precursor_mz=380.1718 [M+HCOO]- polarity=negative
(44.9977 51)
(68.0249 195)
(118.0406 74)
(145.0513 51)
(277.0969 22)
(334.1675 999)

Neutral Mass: 335.1746
Formula: C19H21N5O
Neutral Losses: CH2O2 (formic acid from the adduct) to 334.1675
Smiles: CC(C)(C)C(NC(=O)c1ccnc(-n2cncn2)c1)c1ccccc1
Instrument: Orbitrap ID-X
Collision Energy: stepped or merged NCE 15/20/60
